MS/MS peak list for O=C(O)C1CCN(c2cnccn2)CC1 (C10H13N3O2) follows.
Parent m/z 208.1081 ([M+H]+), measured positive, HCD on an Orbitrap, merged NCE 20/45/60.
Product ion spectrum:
data = {54.034: (14, "C3H4N+"), 81.045: (34, "C4H5N2+"), 82.065: (22, "C5H8N+"), 108.055: (5, "C5H6N3+"), 128.070: (9, "C6H10NO2+"), 162.103: (3, "C9H12N3+"), 190.098: (3, "C10H12N3O+"), 208.108: (100, "C10H14N3O2+")}
